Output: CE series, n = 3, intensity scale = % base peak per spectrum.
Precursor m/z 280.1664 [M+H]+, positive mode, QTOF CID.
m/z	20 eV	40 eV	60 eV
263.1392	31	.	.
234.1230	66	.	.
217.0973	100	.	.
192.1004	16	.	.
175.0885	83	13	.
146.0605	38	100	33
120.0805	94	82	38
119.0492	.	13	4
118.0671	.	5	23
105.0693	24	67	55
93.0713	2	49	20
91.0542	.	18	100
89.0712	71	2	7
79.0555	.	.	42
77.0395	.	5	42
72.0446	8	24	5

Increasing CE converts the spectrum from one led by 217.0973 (C12H13N2O2+) to one led by 91.0542 (C7H7+).
Question: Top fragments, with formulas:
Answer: 263.1392 C14H19N2O3+, 234.1230 C12H16N3O2+, 217.0973 C12H13N2O2+, 192.1004 C11H14NO2+, 175.0885 C10H11N2O+, 146.0605 C9H8NO+, 120.0805 C8H10N+, 119.0492 C8H7O+
Question: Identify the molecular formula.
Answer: C14H21N3O3
Question: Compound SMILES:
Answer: c1ccc(CNC(=O)NCCC(N)=O)c(COCC)c1
